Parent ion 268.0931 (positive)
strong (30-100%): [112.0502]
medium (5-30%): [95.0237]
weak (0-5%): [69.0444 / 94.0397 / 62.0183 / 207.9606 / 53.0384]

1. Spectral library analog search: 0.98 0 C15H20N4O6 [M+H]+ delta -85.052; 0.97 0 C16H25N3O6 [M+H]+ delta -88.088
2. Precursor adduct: [M+H]+
3. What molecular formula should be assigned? C11H13N3O5
4. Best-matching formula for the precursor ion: C11H14N3O5+
5. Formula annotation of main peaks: 112.0502 C4H6N3O+, 95.0237 C4H3N2O+, 69.0444 C3H5N2+
6. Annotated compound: ethynylcytidine
7. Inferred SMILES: C#CC1(O)C(CO)OC(n2ccc(N)nc2=O)C1O
8. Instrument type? Orbitrap ID-X
9. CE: NCE 15/20/60 merged
